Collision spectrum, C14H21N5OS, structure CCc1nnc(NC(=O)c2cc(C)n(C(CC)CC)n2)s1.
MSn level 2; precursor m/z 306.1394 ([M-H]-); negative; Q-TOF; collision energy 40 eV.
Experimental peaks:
mz	norm. int.	label
81.0448	8	C4H5N2-
149.0466	36
161.0468	3
219.1249	100
